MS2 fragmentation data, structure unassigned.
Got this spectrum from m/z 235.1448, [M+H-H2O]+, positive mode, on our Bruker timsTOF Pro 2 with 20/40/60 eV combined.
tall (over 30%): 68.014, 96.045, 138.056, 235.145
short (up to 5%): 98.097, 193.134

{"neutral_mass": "252.1474", "precursor_ion": "C13H19N2O2+", "formula": "C13H20N2O3", "rdbe": "5", "groups": "amide, alcohol", "smiles": "CCc1noc(C)c1C(=O)N(C)CC1(CO)CC1"}
